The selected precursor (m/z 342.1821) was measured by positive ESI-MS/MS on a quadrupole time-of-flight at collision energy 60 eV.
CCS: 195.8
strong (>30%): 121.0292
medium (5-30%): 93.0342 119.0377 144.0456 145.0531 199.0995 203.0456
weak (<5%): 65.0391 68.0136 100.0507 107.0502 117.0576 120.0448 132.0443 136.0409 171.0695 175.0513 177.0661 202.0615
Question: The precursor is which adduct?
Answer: [M+H]+
Question: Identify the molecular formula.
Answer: C19H23N3O3
Question: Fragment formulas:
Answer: 203.0456 C10H7N2O3+, 202.0615 C10H8N3O2+, 175.0513 C9H7N2O2+, 144.0456 C9H6NO+, 93.0342 C6H5O+, 68.0136 C3H2NO+
Question: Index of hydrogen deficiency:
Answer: 10
Question: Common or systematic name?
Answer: N-cyclopentyl-2-{5-[4-(cyclopropylmethoxy)phenyl]-1,2,4-oxadiazol-3-yl}acetamide
Question: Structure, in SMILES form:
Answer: O=C(Cc1noc(-c2ccc(OCC3CC3)cc2)n1)NC1CCCC1
